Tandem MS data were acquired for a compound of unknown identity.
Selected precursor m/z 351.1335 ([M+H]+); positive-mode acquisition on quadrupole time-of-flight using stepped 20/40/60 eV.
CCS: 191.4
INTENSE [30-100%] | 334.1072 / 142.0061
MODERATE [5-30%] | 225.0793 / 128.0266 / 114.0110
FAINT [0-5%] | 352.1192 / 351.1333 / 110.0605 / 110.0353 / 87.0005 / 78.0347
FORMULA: C15H19ClN6O2
SMILES: Cn1cc(Cl)cc1C(=O)N1CCC(n2cnc(C(N)=O)c2N)CC1
NAME: 5-amino-1-[1-(4-chloro-1-methyl-1H-pyrrole-2-carbonyl)piperidin-4-yl]-1H-imidazole-4-carboxamide
